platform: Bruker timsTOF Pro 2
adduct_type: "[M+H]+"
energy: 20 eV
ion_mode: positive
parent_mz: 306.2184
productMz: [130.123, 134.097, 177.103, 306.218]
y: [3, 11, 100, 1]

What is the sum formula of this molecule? C17H27N3O2
Identify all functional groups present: urea; pyridine; morpholine
Can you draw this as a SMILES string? CCCC1CN(C(=O)NC(c2ccccn2)C(C)C)CCO1
